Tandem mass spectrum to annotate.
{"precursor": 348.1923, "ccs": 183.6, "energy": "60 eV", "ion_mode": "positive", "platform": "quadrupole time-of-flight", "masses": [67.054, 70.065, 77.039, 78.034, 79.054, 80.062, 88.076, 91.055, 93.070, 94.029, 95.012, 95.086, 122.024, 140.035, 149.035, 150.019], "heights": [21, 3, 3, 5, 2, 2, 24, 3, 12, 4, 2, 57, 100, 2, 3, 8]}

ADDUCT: [M+H]+
FORMULA: C18H25N3O4
SMILES: CC(NC(=O)c1ccc(C(=O)O)cn1)C1(N2CCOCC2)CCCC1
